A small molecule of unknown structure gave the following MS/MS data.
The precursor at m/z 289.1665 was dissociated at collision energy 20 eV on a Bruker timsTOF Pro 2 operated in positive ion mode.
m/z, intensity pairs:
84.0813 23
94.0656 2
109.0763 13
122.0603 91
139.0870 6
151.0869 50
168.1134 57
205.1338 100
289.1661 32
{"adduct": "[M+H]+", "formula": "C15H20N4O2", "smiles": "Cc1ccc(O)c(CNC2(c3noc(C)n3)CCCC2)n1", "name": "6-methyl-2-({[1-(5-methyl-1,2,4-oxadiazol-3-yl)cyclopentyl]amino}methyl)pyridin-3-ol"}
